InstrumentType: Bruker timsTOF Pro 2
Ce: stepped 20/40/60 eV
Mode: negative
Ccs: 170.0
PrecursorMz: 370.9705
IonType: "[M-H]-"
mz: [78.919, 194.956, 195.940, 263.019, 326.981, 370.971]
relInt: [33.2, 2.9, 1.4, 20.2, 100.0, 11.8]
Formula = C13H13BrN2O4S
Smiles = N#Cc1ccc(S(=O)(=O)N2CCCC(C(=O)O)C2)cc1Br
